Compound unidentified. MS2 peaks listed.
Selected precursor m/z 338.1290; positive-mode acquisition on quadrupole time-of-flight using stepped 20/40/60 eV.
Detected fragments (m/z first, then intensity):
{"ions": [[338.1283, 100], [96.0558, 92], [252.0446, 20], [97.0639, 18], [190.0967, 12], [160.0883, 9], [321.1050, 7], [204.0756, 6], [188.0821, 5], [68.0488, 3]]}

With [M+H]+ as the ion type, we get M = 338.1290 - 1.0073 = 337.1217.
Got 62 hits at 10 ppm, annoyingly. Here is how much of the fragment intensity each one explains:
C14H17ClFN7 -0.2 ppm, 100%
C9H14F3N9O2 -1.6 ppm, 100%
C12H13F2N9O +1.8 ppm, 100%
C14H19N5O3S +2.6 ppm, 100%
C12H16FN9S -4.8 ppm, 100%
While C14H19N5O3S and C14H17ClFN7 explain an equal share of the peaks, the assignment goes to C14H19N5O3S (+2.6 ppm, RDBE 8).
Product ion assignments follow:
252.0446 C10H10N3O3S+, loss of C4H10N2
190.0967 C10H12N3O+, loss of C4H8N2O2S
188.0821 C10H10N3O+, loss of C4H10N2O2S
160.0883 C9H10N3+, loss of C5H10N2O3S
96.0558 C4H6N3+, loss of C10H14N2O3S
For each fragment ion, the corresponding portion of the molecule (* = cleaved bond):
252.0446 *S(=O)(=O)c1ccc(OCc2ncnn2C)cc1
190.0967 *c1ccc(OCc2ncnn2C)cc1
188.0821 *c1ccc(OCc2ncnn2C)cc1
96.0558 *Cc1ncnn1C
All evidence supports C14H19N5O3S with the connectivity Cn1ncnc1COc1ccc(S(=O)(=O)N2CCC(N)C2)cc1.
